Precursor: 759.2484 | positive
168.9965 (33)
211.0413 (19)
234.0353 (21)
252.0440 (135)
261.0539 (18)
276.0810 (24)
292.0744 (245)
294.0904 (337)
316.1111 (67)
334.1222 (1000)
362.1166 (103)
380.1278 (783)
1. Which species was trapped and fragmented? [2M+H]+
2. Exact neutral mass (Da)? 379.1202
3. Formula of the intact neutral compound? C17H21N3O5S
4. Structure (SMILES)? c1cn(C(C)(C)C(=O)O)nc1NC(=O)c1ccc(S(=O)(=O)C(C)C)cc1
5. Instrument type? Bruker timsTOF Pro 2
6. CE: 60 eV
7. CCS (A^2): 262.8
